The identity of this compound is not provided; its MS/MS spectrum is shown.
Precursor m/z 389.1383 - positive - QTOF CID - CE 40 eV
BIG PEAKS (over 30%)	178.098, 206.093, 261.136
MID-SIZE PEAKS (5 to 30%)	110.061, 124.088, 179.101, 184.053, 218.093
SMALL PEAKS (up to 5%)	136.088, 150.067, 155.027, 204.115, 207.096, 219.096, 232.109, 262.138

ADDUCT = [M+H]+
FORMULA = C19H21ClN4O3
SMILES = CCc1ncc(NC(=O)C2CC(=O)N(CCOc3ccccc3Cl)C2)cn1
